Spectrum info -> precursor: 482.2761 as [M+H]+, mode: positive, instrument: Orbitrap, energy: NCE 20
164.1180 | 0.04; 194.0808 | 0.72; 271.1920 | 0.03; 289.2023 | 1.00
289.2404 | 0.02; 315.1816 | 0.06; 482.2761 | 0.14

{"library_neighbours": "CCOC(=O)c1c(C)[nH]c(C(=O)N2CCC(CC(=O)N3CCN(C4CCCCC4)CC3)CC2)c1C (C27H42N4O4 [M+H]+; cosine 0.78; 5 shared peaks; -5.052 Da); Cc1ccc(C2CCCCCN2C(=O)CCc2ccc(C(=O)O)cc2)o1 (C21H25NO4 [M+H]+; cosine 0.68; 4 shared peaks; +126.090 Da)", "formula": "C26H35N5O4", "precursor_ion": "C26H36N5O4+", "groups": "ester, amide, pyridine, piperidine, piperazine", "smiles": "CCOC(=O)c1[nH]c(C)c(C(=O)N2CCC(CC(=O)N3CCN(c4ccccn4)CC3)CC2)c1C"}
